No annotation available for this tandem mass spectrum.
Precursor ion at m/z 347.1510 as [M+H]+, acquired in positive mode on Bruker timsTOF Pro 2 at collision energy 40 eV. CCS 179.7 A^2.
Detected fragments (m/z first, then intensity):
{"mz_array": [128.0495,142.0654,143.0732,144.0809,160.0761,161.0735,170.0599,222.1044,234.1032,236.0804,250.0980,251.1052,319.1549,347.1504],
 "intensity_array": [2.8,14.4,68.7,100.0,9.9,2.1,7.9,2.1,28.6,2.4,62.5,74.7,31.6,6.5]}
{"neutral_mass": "346.1430", "precursor_ion": "C20H19N4O2+", "fragments": "250.0980 C15H12N3O+, 144.0809 C10H10N+, 143.0732 C10H9N+", "formula": "C20H18N4O2", "rdbe": "14", "groups": "amide; nitrile; benzene ring; pyridine", "smiles": "C(#N)CCCOc1cccnc1NC(=O)c1cc(C)nc2ccccc12"}
